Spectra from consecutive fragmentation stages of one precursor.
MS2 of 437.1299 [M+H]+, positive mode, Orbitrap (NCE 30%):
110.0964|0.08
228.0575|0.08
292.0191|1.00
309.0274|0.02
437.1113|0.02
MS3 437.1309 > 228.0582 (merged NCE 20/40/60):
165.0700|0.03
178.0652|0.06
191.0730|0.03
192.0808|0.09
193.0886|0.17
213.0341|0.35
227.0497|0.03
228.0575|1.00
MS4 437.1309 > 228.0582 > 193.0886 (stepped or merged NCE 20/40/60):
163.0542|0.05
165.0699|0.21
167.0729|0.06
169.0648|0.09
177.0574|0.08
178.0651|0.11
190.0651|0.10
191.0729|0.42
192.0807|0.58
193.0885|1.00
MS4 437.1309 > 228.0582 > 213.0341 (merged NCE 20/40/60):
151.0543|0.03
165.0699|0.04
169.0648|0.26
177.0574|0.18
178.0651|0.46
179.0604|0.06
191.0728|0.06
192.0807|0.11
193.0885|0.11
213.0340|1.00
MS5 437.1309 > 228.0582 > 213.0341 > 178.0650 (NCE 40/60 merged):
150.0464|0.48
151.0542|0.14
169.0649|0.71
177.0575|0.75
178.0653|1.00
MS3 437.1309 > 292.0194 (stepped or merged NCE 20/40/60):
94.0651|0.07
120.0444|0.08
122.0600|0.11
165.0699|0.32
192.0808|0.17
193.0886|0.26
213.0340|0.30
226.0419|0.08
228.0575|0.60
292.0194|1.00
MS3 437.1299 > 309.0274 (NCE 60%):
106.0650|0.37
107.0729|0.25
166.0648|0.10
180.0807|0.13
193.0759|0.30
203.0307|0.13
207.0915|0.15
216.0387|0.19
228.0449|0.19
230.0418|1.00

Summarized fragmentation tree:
C21H26ClN2O4S+ -(C7H15NO4S)-> C14H11ClN+ -(Cl)-> C14H11N+
C21H26ClN2O4S+ -(C7H15NO4S)-> C14H11ClN+ -(CH3)-> C13H8ClN+ -(Cl)-> C13H8N+
C21H26ClN2O4S+ -(C7H15NO2)-> C14H11ClNO2S+
What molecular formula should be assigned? C21H25ClN2O4S. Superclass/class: Lipids and lipid-like molecules > Fatty Acyls > Fatty acids and conjugates. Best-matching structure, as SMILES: c12ccc(Cl)cc1S(=O)(=O)N(C)c1ccccc1C2NCCCCCCC(=O)O. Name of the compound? Tianeptine.
